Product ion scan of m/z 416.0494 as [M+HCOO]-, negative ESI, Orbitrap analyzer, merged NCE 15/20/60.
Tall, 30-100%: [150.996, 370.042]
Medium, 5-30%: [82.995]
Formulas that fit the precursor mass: C15H12ClF6NO (+0.1 ppm), C16H13N5O2S2 (+0.4 ppm), C9H10F4N7O3P (-1.9 ppm), C20H12ClF2NO2 (-3.4 ppm), C11H13F4N5OS2 (+3.9 ppm); 82 CHNOPSFCl formulas within 5 ppm
What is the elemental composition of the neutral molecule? C16H13N5O2S2
Give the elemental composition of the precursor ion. C17H14N5O4S2-
Structural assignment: Cn1nccc1C(=O)NCc1ccc(-c2nc(-c3cccs3)no2)s1
Name: 1-METHYL-N-({5-[3-(THIOPHEN-2-YL)-1,2,4-OXADIAZOL-5-YL]THIOPHEN-2-YL}METHYL)-1H-PYRAZOLE-5-CARBOXAMIDE
